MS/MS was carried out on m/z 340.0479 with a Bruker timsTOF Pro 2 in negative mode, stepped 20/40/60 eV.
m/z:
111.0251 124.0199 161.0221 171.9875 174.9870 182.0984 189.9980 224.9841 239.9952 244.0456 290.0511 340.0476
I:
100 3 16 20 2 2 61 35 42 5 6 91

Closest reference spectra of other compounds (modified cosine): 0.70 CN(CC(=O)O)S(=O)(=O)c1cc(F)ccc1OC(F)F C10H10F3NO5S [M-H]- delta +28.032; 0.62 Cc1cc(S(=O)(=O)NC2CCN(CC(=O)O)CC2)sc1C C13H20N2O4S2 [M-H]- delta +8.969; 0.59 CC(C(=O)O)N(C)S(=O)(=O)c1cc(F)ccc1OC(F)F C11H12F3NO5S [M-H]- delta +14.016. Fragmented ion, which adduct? [M-H]-. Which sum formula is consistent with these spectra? C12H14F3NO5S. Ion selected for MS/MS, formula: C12H13F3NO5S-. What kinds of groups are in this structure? carboxylic acid, sulfonamide, benzene ring, aryl fluoride. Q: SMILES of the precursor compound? CC(C)C(NS(=O)(=O)c1cc(F)ccc1OC(F)F)C(=O)O.
